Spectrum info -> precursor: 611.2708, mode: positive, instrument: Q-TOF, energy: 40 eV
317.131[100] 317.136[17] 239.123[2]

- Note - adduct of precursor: [2M+Na]+
- What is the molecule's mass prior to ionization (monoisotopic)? 294.1402
- Which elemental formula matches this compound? C15H22N2O2S
- Which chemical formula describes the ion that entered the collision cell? C30H44N4NaO4S2+
- Compound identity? 3-(2-methyl-1,3-thiazole-5-carbonyl)-3-azaspiro[5.5]undecan-9-ol
- Molecular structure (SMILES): Cc1ncc(C(=O)N2CCC3(CCC(O)CC3)CC2)s1
